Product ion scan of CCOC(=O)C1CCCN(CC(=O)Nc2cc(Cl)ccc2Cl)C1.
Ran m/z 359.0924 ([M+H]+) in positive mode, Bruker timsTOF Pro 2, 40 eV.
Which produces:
96.081 4 C6H10N+
99.045 21 C5H7O2+
124.076 22 C7H10NO+
127.076 12 C7H11O2+
142.087 43 C7H12NO2+
170.118 100 C9H16NO2+
